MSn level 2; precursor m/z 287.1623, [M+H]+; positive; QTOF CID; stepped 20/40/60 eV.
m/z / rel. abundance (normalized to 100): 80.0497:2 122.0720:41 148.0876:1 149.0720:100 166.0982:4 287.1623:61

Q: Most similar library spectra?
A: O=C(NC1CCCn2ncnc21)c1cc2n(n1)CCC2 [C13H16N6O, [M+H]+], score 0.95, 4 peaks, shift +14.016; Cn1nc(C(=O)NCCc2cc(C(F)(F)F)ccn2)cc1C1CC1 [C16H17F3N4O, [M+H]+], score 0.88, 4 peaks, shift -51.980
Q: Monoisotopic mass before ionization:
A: 286.1542
Q: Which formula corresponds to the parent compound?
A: C14H18N6O
Q: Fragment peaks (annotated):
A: 166.0982 C8H12N3O+, 149.0720 C8H9N2O+, 122.0720 C6H8N3+
Q: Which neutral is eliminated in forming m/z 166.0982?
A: C6H7N3
Q: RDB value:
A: 9
Q: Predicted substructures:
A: amide; pyrazole
Q: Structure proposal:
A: Cn1nc(C(=O)NC2CCCn3ncnc32)cc1C1CC1
